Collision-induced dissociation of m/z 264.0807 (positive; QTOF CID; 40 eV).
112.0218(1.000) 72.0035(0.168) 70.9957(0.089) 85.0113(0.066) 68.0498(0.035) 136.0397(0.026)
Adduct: [M+H]+
Candidate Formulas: C7H16F2NO5P (0.0 ppm), C12H13N3O2S (+2.2 ppm), C6H15F2N3O4S (-6.5 ppm), C6H16Cl2FN5O (+7.0 ppm), C5H13F3N5O2P (-9.4 ppm); 29 CHNOPSFCl formulas within 10 ppm
Formula: C12H13N3O2S
Fragments: 112.0218 C5H6NS+; 68.0498 C4H6N+
Rdbe: 8
Smiles: Cc1csc(CNC(=O)c2cc(C3CC3)on2)n1
Name: 5-cyclopropyl-N-[(4-methyl-1,3-thiazol-2-yl)methyl]-1,2-oxazole-3-carboxamide
